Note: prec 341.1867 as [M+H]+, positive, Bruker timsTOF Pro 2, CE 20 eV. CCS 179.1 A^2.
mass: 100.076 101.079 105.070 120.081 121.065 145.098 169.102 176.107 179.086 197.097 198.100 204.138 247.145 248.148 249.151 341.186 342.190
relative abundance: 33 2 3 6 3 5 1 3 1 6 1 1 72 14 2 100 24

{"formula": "C20H24N2O3", "smiles": "CN1CCOC(C(=O)NCc2ccccc2COc2ccccc2)C1", "name": "4-methyl-N-{[2-(phenoxymethyl)phenyl]methyl}morpholine-2-carboxamide"}
